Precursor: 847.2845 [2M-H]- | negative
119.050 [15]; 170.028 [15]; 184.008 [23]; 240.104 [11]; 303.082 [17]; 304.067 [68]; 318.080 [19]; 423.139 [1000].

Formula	C23H24N2O4S
Smiles	COc1ccccc1CCNC(=O)c1cccc(S(=O)(=O)NCc2ccccc2)c1
Instrument	Bruker timsTOF Pro 2
Collision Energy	20/40/60 eV combined
Ccs	273.5
